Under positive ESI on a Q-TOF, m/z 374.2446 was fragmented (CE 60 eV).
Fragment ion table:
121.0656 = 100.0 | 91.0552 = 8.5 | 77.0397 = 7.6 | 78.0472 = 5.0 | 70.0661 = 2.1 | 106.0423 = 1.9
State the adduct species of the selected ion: [M+H]+. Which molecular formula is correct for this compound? C21H31N3O3. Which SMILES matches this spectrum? COc1ccc(CN2CCN(C(=O)C3CCCN3C(=O)C(C)C)CC2)cc1.
